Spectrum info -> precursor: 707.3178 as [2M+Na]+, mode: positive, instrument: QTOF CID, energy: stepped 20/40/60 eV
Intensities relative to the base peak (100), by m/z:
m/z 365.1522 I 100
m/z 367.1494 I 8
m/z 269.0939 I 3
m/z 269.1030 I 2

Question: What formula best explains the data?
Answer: C17H22N6S
Question: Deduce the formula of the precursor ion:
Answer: C34H44N12NaS2+
